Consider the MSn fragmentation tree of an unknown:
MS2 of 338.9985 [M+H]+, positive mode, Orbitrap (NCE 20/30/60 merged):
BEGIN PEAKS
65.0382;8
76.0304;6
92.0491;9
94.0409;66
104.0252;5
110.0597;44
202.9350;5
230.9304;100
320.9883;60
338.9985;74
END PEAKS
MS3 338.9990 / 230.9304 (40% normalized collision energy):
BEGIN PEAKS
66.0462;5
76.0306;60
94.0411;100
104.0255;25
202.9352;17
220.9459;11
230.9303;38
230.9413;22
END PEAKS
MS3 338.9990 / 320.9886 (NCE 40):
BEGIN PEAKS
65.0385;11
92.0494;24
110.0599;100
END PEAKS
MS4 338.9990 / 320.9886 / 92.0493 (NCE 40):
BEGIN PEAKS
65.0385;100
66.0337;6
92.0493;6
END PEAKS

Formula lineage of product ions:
C13H12IN2O+, minus C6H8N2 gives C7H4IO+
C13H12IN2O+, minus H2O gives C13H10IN2+, minus C7H4IN gives C6H6N+
FORMULA: C13H11IN2O
SMILES: Cc1cccnc1NC(=O)c1ccccc1I
NAME: 2-iodo-N-(3-methylpyridin-2-yl)benzamide
